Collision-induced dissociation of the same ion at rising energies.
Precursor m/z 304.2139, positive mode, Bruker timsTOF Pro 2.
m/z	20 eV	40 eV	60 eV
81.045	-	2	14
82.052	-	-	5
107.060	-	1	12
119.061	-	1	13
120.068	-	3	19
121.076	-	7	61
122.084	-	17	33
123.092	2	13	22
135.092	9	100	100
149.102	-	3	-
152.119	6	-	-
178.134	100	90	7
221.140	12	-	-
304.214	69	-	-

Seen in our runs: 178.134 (C10H16N3+) tops the low-energy scan, 135.092 (C8H11N2+) tops the high-energy scan.
adduct: [M+H]+
fragments: 178.134 C10H16N3+, 135.092 C8H11N2+, 123.092 C7H11N2+, 122.084 C7H10N2+, 121.076 C7H9N2+, 120.068 C7H8N2+, 119.061 C7H7N2+, 107.060 C6H7N2+
formula: C16H25N5O
smiles: CCCCc1noc(C(C)NCC2CCCn3ccnc32)n1
